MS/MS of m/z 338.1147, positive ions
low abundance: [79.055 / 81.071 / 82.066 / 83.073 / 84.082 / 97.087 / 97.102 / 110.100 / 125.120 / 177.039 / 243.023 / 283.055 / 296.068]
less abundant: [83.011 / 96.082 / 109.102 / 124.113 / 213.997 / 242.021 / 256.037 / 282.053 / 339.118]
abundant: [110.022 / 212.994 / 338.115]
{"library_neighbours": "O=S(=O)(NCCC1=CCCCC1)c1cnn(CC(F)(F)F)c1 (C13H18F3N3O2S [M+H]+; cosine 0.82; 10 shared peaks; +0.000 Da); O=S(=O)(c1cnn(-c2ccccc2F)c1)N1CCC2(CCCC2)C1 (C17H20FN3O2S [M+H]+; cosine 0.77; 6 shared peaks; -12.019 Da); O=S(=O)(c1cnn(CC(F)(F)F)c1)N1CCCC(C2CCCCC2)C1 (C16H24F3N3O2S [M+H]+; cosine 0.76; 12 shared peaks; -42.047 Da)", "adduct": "[M+H]+", "candidate_formulas": "C13H18F3N3O2S (+0.7 ppm), C18H21ClFNS (+2.1 ppm), C14H21ClFNO5 (-5.4 ppm), C19H16FN3S (+7.5 ppm), C12H20ClN3O6 (+10.0 ppm); 69 CHNOPSFCl formulas within 10 ppm", "formula": "C13H18F3N3O2S", "precursor_ion": "C13H19F3N3O2S+", "groups": "sulfonamide, piperidine, pyrazole, trifluoromethyl", "smiles": "O=S(=O)(c1cnn(CC(F)(F)F)c1)N1CCCC(C2CC2)C1", "instrument": "Bruker timsTOF Pro 2", "collision_energy": "stepped 20/40/60 eV", "ccs": "169.9"}
